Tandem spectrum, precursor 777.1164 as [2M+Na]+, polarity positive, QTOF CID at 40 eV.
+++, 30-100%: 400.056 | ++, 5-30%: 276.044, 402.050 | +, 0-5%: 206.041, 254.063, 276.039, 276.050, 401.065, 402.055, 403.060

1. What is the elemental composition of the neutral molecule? C17H13F2N3O3S
2. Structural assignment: N1(C(=O)c2cccc(F)c2F)CCOCC1c1nc(-c2cccs2)no1
